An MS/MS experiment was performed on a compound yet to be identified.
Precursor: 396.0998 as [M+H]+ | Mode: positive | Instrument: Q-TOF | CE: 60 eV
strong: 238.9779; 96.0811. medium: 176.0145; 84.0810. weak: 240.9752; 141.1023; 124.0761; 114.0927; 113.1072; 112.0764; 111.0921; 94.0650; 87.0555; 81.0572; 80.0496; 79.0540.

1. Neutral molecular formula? C17H19Cl2N5O2
2. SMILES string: NC(=O)CN1CCCC(NC(=O)c2ccn(-c3ccc(Cl)cc3Cl)n2)C1
